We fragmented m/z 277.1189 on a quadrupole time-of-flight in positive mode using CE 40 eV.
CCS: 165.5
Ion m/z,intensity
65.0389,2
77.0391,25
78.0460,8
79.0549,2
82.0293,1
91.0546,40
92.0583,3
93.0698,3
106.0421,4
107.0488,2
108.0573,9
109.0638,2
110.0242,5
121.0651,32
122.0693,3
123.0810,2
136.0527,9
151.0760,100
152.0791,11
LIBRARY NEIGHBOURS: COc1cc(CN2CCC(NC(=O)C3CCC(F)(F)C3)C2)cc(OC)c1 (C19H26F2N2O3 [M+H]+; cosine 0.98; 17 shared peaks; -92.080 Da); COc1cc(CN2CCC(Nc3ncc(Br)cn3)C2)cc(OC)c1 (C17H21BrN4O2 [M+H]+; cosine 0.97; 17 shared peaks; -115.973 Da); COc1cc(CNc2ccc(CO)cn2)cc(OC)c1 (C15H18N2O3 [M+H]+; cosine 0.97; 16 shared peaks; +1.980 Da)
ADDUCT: [M+H]+
CANDIDATE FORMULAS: C14H22ClFS (+0.5 ppm), C14H16N2O4 (+2.2 ppm), C14H17ClN4 (-9.2 ppm); 25 CHNOPSFCl formulas within 10 ppm
FORMULA: C14H16N2O4
RDBE: 8
SMILES: COc1cc(CNC(=O)c2cc(C)no2)cc(OC)c1
NAME: N-[(3,5-dimethoxyphenyl)methyl]-3-methyl-1,2-oxazole-5-carboxamide
